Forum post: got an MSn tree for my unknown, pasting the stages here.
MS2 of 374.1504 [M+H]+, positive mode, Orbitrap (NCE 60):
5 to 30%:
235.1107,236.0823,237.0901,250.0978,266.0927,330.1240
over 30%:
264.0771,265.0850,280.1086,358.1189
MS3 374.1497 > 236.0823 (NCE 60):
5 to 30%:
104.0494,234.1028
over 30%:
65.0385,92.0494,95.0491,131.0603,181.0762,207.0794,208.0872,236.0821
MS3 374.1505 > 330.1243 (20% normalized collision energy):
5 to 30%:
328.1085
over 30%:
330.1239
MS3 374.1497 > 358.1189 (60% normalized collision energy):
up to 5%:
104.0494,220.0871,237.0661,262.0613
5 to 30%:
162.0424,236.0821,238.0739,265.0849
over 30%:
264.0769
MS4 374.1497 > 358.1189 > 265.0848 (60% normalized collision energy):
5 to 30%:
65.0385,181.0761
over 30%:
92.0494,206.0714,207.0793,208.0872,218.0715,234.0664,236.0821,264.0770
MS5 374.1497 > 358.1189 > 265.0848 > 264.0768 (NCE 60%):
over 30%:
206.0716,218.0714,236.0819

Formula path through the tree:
C22H20N3O3+ -(C8H10O2)-> C14H10N3O+
C22H20N3O3+ -(C2H4O)-> C20H16N3O2+
C22H20N3O3+ -(CH4)-> C21H16N3O3+
Q: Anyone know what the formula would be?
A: C22H19N3O3
Q: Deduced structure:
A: COc1cc2ncnc(Nc3ccc(Oc4ccccc4)cc3)c2cc1OC
